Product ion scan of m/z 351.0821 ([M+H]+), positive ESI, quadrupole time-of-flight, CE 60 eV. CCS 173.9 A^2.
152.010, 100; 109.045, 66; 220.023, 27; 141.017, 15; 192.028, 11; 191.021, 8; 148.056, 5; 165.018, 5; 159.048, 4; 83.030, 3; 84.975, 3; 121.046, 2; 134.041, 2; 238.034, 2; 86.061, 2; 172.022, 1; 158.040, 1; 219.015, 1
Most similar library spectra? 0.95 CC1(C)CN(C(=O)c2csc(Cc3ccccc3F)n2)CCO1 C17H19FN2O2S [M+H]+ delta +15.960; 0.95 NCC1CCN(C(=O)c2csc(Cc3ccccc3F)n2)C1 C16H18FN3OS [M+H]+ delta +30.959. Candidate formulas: C9H21ClFN4O3PS (+1.1 ppm), C16H15FN2O4S (+3.3 ppm), C9H24ClN4O2PS2 (-5.3 ppm); 129 CHNOPSFCl formulas within 10 ppm. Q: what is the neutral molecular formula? C16H15FN2O4S. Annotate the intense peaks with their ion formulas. 220.023 C11H7FNOS+; 192.028 C10H7FNS+; 109.045 C7H6F+. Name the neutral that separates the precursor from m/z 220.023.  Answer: C5H9NO3. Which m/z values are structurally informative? 109.045 = fluorobenzyl. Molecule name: 4-{2-[(2-fluorophenyl)methyl]-1,3-thiazole-4-carbonyl}morpholine-2-carboxylic acid. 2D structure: O=C(O)C1CN(C(=O)c2csc(Cc3ccccc3F)n2)CCO1.
